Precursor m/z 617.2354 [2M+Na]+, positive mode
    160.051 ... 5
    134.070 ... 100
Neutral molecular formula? C15H15N5O2. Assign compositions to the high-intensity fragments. 134.070 C5H9N3Na+. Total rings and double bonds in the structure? 11. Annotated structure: Cn1ccnc1CNC(=O)Nc1cc(-c2ccccc2)on1. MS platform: Bruker timsTOF Pro 2. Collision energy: 60 eV. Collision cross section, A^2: 262.6.
